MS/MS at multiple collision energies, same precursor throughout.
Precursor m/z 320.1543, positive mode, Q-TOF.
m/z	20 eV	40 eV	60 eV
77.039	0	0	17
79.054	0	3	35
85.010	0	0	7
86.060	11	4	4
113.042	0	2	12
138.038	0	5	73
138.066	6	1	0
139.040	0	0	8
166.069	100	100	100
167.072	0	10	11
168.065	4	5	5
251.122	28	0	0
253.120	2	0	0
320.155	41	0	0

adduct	[M+H]+
formula	C15H21N5OS
smiles	C(CC(=O)NC(C)c1nc2c(s1)CCCC2)Cn1cncn1
name	N-[1-(4,5,6,7-tetrahydro-1,3-benzothiazol-2-yl)ethyl]-4-(1H-1,2,4-triazol-1-yl)butanamide
